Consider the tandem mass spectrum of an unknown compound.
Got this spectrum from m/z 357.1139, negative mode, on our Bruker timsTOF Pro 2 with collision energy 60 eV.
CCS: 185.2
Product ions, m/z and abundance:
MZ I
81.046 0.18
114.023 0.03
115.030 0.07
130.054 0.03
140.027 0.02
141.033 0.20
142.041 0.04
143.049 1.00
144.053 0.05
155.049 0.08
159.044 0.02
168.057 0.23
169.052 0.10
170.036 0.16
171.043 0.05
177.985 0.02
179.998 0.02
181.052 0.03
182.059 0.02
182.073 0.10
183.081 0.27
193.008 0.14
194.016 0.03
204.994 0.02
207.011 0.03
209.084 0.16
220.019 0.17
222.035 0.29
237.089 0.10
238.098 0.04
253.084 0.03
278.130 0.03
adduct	[M-H]-
neutral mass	358.1212
precursor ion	C16H17N6O2S-
formula	C16H18N6O2S
smiles	Cc1nnc(CNc2ncnc3ccc(S(C)(=O)=O)cc23)n1C1CC1
